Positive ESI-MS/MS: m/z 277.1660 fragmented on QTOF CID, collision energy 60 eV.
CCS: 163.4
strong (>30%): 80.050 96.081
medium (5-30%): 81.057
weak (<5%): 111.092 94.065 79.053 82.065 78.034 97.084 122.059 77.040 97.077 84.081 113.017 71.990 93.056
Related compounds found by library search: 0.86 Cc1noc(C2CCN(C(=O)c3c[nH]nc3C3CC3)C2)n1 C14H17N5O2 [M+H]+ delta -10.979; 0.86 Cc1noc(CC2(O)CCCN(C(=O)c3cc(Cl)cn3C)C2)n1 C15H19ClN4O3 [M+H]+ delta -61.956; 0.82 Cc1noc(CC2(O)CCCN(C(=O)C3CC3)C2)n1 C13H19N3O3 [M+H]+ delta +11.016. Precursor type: [M+H]+. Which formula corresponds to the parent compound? C14H20N4O2. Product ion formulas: 111.092 C6H11N2+, 96.081 C6H10N+, 94.065 C6H8N+, 81.057 C5H7N+, 80.050 C5H6N+. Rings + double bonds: 7. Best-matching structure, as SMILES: Cc1noc(CC2(O)CCCN(Cc3cc[nH]c3)C2)n1.
